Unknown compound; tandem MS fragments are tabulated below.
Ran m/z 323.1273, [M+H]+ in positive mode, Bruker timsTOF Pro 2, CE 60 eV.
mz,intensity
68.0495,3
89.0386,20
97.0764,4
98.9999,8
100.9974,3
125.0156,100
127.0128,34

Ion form [M+H]+; neutral M computed as 323.1273 - 1.0073 = 322.1200.
formula_candidates=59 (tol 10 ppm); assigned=C15H19ClN4O2; error=+1.1 ppm; rdbe=8
Fragment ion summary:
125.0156 C7H6Cl+, loss of C8H14N4O2; chlorobenzyl
89.0386 C7H5+, loss of C8H15ClN4O2
Fragmentation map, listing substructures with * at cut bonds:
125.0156 *Cc1ccccc1Cl
89.0386 *Cc1ccccc1*
The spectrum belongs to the C15H19ClN4O2 compound c1(Cl)ccccc1CN(CCCC(=O)O)Cc1cn(C)nn1.
